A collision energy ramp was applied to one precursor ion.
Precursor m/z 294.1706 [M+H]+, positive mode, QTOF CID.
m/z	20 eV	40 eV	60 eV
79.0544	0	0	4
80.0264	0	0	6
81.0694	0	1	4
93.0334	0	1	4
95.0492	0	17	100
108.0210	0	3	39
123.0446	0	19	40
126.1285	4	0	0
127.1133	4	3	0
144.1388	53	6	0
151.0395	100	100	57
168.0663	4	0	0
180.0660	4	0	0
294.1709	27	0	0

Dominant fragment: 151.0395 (C8H7O3+) at low energy, 95.0492 (C6H7O+) at high energy.
{"formula": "C16H23NO4", "name": "2-hydroxy-5-methoxy-N-[2-(2-methyloxan-4-yl)ethyl]benzamide", "smiles": "COc1ccc(O)c(C(=O)NCCC2CCOC(C)C2)c1"}
